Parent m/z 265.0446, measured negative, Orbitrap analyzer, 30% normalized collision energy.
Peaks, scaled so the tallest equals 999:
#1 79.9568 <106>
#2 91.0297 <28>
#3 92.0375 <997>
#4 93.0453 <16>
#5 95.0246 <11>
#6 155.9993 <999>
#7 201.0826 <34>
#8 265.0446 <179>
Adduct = [M-H]-
Formula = C12H11FN2O2S
Fragments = 155.9993 C5H4N2O2S-; 92.0375 C5H4N2-
Smiles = c1ccncc1NS(=O)(=O)Cc1ccc(F)cc1
